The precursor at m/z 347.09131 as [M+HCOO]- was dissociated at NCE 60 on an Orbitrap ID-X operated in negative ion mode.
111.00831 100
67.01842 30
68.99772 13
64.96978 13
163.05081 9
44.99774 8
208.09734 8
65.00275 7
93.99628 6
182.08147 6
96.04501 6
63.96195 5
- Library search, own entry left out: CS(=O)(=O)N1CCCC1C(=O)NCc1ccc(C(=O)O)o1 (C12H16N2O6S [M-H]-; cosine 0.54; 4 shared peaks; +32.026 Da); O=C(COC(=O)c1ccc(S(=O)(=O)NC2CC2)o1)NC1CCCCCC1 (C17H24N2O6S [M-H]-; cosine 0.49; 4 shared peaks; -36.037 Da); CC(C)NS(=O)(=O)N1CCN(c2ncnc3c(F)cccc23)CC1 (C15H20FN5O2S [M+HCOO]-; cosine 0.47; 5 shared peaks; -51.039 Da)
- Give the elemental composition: C12H18N2O5S
- Annotated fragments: 68.99772 C3HO2-; 67.01842 C4H3O-; 64.96978 HO2S-
- In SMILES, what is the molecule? CCC1COCCN1C(=O)c1coc(S(=O)(=O)NC)c1
